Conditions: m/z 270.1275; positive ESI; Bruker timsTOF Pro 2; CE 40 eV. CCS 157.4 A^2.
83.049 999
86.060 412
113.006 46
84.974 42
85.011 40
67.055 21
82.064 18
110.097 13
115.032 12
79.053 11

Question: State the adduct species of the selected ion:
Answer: [M+H]+
Question: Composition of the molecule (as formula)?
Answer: C12H19N3O2S
Question: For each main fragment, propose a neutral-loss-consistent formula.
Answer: 86.060 C4H8NO+, 83.049 C5H7O+
Question: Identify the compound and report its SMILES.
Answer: CCc1nnsc1C(=O)N(CC)CC1CCOC1
